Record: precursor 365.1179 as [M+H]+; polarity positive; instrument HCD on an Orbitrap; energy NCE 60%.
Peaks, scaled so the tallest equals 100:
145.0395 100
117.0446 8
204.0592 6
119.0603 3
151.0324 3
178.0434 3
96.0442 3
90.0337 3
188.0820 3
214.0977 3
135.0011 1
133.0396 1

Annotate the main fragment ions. 204.0592 C10H10N3S+, 145.0395 C8H5N2O+, 117.0446 C7H5N2+
Mass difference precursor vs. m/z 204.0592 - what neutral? C8H7N3O
Elemental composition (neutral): C18H16N6OS
Groups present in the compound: amide; pyridine; piperazine; thiophene; imidazole; pyrimidine
Structure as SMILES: O=C(c1cnc2ccccn12)N1CCN(c2ncnc3ccsc23)CC1
State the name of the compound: 1-{imidazo[1,2-a]pyridine-3-carbonyl}-4-{thieno[3,2-d]pyrimidin-4-yl}piperazine
